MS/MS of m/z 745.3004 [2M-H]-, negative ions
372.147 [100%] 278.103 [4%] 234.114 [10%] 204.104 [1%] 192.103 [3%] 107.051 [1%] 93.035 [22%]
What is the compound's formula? C20H23NO6
Composition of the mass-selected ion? C40H45N2O12-
Give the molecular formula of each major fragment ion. 372.147 C20H22NO6-, 234.114 C13H16NO3-, 93.035 C6H5O-
Determine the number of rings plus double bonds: 10
Please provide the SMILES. Cc1oc(C(=O)N(CC(=O)O)C2CCOCC2)cc1COc1ccccc1
Instrument: Bruker timsTOF Pro 2
Energy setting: 20/40/60 eV combined
Collision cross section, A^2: 270.6
